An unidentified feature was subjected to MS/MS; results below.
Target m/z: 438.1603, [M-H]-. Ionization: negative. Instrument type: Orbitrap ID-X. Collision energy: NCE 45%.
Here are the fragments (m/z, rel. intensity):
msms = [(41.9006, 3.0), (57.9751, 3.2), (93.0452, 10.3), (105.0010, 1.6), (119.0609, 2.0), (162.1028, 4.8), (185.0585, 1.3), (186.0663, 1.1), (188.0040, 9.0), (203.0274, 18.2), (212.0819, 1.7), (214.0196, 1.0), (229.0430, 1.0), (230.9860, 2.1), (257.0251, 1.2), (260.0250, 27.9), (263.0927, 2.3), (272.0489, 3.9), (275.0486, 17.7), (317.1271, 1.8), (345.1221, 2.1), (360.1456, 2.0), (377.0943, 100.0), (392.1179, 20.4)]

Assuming [M-H]-, what neutral mass results? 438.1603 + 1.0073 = 439.1676 Da.
Taking C22H25N5O3S from the 91 candidates at 5 ppm (-0.5 ppm error, RDBE 13).
Sub-formulas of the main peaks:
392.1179 C20H18N5O2S-, loss of ethanol (C2H6O)
275.0486 C13H11N2O3S-, loss of C9H13N3
272.0489 C13H10N3O2S-, loss of C9H14N2O
203.0274 C10H7N2OS-, loss of C12H17N3O2
93.0452 C5H5N2-, loss of C17H19N3O3S
57.9751 CNS-, loss of C21H24N4O3
Give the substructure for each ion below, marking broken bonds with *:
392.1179 *C(=O)c1[nH]c2ccc(OC)cc2c1NC(=S)N1CCN(c2ccccn2)CC1
275.0486 *C(=S)Nc1c(C(=O)OCC)[nH]c2ccc(OC)cc12
203.0274 *C(=S)Nc1c(*)[nH]c2ccc(OC)cc12
93.0452 *N(*)c1ccccn1
On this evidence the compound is ETHYL 5-METHOXY-3-{[4-(PYRIDIN-2-YL)PIPERAZINE-1-CARBOTHIOYL]AMINO}-1H-INDOLE-2-CARBOXYLATE (C22H25N5O3S), SMILES CCOC(=O)c1[nH]c2ccc(OC)cc2c1NC(=S)N1CCN(c2ccccn2)CC1.
